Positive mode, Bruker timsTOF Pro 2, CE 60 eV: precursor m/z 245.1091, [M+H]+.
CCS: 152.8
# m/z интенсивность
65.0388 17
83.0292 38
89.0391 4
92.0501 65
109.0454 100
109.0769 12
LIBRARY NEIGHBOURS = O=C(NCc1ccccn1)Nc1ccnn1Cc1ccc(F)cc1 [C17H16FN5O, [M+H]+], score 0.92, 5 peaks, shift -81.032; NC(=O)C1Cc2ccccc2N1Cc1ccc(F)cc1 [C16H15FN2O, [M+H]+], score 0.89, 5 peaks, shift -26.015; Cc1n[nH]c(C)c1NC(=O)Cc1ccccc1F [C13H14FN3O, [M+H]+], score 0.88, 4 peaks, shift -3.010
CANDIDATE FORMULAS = C11H14F2N2O2 (-2.1 ppm), C14H13FN2O (+2.6 ppm), C14H16N2S (-6.5 ppm); 15 CHNOPSFCl formulas within 10 ppm
FORMULA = C14H13FN2O
FRAGMENTS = 109.0454 C7H6F+, 89.0391 C7H5+
DIAGNOSTIC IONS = 109.0454 = fluorobenzyl
SMILES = n1cc(C)ccc1NC(=O)Cc1ccccc1F
